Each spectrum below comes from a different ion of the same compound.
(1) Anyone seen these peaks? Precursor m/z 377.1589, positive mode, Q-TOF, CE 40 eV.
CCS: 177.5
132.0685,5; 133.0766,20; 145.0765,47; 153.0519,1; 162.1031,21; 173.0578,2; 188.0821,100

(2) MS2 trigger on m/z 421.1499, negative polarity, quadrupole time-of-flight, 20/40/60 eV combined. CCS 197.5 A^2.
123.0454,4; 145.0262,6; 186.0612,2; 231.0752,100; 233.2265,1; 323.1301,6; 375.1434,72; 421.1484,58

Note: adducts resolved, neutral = 376.1516 from 377.1589 as [M+H]+, 376.1517 from 421.1499 as [M+HCOO]-.
Neutral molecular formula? C19H19F3N4O
What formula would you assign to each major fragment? from the [M+HCOO]- precursor, 375.1434 C19H18F3N4O-; 323.1301 C18H16FN4O-; 231.0752 C10H10F3N2O-; 145.0262 C7H4F3-
Top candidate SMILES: CC(NC(=O)NCCc1cn2ccccc2n1)c1cccc(C(F)(F)F)c1
